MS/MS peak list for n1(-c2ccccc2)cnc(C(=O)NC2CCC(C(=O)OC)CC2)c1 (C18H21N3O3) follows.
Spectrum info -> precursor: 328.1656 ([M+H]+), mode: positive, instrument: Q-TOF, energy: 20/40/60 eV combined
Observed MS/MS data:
peakList:
  171.0559: 100  # C10H7N2O+
  81.0699: 21  # C6H9+
  188.0822: 21  # C10H10N3O+
  328.1657: 17  # C18H22N3O3+
  116.0497: 12  # C8H6N+
  141.0914: 7  # C8H13O2+
  109.0650: 6  # C7H9O+
  79.0542: 4  # C6H7+
  143.0609: 4  # C9H7N2+
  104.0497: 4  # C7H6N+
  77.0385: 3  # C6H5+
  89.0385: 2  # C7H5+
CCS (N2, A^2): 190.8
